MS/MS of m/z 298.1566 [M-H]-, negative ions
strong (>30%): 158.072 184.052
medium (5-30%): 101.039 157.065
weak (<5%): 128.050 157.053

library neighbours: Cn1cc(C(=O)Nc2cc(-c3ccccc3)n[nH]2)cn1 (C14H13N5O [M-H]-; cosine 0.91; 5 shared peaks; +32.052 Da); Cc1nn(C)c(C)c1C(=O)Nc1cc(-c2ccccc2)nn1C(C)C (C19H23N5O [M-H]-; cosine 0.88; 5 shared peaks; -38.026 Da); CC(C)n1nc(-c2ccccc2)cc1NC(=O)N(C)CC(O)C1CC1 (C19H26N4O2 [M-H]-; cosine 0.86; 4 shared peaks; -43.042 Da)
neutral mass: 299.1634
formula: C17H21N3O2
fragments: 184.052 C10H6N3O-; 158.072 C9H8N3-; 128.050 C9H6N-
rdbe: 9
smiles: CCC1(C(=O)Nc2cc(-c3ccccc3)n[nH]2)CCOCC1
instrument: Bruker timsTOF Pro 2
collision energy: 60 eV
ccs: 177.3
